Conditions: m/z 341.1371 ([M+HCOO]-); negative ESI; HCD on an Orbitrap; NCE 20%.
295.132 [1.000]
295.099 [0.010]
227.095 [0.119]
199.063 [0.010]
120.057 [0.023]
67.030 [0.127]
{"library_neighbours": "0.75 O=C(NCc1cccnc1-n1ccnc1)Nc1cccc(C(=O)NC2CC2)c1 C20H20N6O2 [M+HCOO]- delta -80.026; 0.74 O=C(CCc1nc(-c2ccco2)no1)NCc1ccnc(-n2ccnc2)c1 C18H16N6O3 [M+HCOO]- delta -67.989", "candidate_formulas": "C12H25O6P (+0.1 ppm), C17H19F3O (+0.3 ppm), C15H16N6O (+1.1 ppm), C11H21FN2O6 (+1.8 ppm), C15H24N2S2 (+2.7 ppm); 16 CHNOPSFCl formulas within 5 ppm", "formula": "C15H16N6O", "fragments": "295.132 C15H15N6O-, 227.095 C12H11N4O-, 67.030 C3H3N2-", "groups": "amide; pyridine; imidazole; pyrazole", "smiles": "CCc1cc(C(=O)NCc2cccnc2-n2ccnc2)n[nH]1"}
